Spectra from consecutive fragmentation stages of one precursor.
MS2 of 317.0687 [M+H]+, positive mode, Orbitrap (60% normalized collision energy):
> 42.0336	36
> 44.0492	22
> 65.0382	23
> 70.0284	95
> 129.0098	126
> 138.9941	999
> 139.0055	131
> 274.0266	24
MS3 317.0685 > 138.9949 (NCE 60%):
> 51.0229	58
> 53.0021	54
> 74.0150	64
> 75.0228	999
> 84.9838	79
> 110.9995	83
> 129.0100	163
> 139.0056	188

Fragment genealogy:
C16H14ClN2O3+ -(C9H10N2O2)-> C7H4ClO+
- Which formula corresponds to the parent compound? C16H13ClN2O3
- Best-matching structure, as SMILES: O=C(Nc1ccc2c(c1)C(=O)NCCO2)c1cccc(Cl)c1
